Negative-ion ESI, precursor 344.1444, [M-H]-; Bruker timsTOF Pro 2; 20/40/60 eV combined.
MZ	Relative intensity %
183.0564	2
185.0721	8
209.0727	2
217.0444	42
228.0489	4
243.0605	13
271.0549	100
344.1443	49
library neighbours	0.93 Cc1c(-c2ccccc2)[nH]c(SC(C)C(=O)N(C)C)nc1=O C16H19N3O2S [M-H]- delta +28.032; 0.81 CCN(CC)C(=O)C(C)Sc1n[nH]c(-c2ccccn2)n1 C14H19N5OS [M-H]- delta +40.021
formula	C18H23N3O2S
smiles	Cc1c(-c2ccccc2)[nH]c(SC(C)C(=O)N(C)C(C)C)nc1=O
